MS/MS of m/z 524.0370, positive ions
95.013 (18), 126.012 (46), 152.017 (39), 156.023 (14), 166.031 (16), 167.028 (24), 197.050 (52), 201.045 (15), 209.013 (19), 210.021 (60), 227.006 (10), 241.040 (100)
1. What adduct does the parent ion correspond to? [M+H]+
2. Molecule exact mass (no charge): 523.0290
3. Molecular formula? C19H17N5O7S3
4. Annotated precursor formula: C19H18N5O7S3+
5. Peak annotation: 210.021 C9H8NO3S+; 197.050 C7H9N4OS+; 126.012 C4H4N3S+
6. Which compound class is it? Lactams / Beta lactams
7. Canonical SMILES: CON=C(C(=O)NC1C(=O)N2C(C(=O)O)=C(CSC(=O)c3ccco3)CSC12)c1csc(N)n1
8. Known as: Ceftiofur
9. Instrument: Orbitrap ID-X
10. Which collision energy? 30% (normalized)
